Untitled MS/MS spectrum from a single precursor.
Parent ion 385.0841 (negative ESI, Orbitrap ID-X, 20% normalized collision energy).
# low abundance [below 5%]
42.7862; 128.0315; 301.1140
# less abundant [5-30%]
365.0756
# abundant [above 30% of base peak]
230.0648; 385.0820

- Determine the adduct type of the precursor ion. [M-H]-
- Molecular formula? C17H17F3N2O3S
- Report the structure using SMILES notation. CCC(C)NS(=O)(=O)c1ccc(F)c(C(=O)Nc2ccc(F)c(F)c2)c1
